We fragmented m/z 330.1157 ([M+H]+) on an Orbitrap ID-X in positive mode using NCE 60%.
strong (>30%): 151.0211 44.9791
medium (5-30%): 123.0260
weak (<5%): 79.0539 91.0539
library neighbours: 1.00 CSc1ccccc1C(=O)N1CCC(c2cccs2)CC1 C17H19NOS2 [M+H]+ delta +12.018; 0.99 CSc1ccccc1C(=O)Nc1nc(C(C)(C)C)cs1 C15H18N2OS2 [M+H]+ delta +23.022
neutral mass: 329.1086
formula: C18H19NO3S
smiles: CCC1(C)Oc2ccc(NC(=O)c3ccccc3SC)cc2O1
